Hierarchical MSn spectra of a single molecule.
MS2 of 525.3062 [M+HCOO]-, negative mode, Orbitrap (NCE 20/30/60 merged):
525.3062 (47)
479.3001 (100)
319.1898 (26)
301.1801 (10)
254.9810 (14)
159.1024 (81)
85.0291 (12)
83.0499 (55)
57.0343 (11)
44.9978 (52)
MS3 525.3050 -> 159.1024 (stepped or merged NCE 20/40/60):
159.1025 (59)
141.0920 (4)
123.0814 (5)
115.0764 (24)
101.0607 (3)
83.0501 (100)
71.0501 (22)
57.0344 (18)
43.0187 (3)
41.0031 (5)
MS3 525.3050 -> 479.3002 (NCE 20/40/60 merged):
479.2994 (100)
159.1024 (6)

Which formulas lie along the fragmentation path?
C28H45O9- -(C20H30O6)-> C8H15O3-
C28H45O9- -(CH2O2)-> C27H43O7-
- What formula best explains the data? C27H44O7
- Name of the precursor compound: 20-HYDROXYECDYSONE
- What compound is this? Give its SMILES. CC(C)(O)CCC(O)C(C)(O)C1CCC2(O)C3=CC(=O)C4CC(O)C(O)CC4(C)C3CCC12C
